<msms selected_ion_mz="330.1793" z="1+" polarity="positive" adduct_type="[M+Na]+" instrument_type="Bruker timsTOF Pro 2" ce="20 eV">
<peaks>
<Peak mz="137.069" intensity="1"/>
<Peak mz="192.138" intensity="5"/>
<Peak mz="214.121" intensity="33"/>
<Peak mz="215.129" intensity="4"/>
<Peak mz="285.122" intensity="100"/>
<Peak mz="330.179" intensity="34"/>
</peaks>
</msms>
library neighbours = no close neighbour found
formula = C16H25N3O3
fragments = 285.122 C14H18N2NaO3+; 215.129 C12H18NNaO+; 214.121 C12H17NNaO+; 192.138 C12H18NO+
smiles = CCCOc1cc(C)ccc1NC(C)C(=O)NC(=O)NCC
name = 3-ethyl-1-{2-[(4-methyl-2-propoxyphenyl)amino]propanoyl}urea
